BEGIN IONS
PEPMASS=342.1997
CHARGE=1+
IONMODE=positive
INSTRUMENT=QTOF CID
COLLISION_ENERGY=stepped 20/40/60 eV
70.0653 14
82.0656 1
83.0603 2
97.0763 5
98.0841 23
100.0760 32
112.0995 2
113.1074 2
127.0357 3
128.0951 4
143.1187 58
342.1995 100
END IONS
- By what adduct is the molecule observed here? [M+H]+
- Suggest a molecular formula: C17H25F2N3O2
- What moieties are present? amide; alcohol; tertiary amine; benzene ring; piperazine; aryl fluoride
- Please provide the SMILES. CC(Cc1c(F)cccc1F)NC(=O)CN1CCN(CCO)CC1
